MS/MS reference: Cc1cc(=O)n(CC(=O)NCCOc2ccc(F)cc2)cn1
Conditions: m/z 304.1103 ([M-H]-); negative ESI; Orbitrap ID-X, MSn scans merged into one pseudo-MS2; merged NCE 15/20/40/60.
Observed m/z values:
(111.0251,1.00)
(91.0190,0.21)
(63.0240,0.06)
(49.0083,0.05)
(41.0031,0.21)
